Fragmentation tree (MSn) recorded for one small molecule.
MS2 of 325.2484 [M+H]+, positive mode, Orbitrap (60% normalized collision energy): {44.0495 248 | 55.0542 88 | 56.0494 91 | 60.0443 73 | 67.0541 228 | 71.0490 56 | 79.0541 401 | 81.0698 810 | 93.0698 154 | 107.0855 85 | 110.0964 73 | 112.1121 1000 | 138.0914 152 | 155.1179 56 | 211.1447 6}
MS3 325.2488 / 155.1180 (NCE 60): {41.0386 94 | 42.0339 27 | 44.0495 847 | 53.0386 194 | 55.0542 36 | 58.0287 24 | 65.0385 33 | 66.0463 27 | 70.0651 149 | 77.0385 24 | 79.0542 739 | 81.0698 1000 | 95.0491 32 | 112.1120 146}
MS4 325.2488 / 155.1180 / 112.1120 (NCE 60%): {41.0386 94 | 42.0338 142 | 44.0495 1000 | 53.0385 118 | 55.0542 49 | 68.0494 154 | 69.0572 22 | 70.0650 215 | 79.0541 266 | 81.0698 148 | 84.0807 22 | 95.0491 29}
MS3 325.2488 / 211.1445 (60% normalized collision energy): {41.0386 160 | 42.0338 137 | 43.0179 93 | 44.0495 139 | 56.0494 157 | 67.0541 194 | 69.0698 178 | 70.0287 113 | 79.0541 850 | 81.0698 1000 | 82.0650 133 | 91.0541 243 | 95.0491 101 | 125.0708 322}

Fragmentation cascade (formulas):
C18H33N2O3+, minus C10H18O2 gives C8H15N2O+, minus CHNO gives C7H14N+
C18H33N2O3+, minus C7H14O gives C11H19N2O2+
formula: C18H32N2O3
smiles: CN(CC1(O)CCCC1)C(=O)NC1CCOC2(CCCCC2)C1
